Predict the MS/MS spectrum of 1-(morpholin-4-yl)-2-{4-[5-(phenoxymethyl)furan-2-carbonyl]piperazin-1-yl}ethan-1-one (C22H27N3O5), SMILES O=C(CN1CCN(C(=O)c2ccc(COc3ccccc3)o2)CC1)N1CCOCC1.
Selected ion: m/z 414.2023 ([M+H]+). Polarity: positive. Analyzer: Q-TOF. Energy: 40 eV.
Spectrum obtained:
# mass/charge;rel. int.
206.1057;100
299.1397;43
151.0634;26
201.0553;11
205.0978;10
177.0792;7
244.0974;7
173.0605;6
321.1690;6
150.0556;4
97.0763;4
108.0211;4
CCS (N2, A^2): 201.0
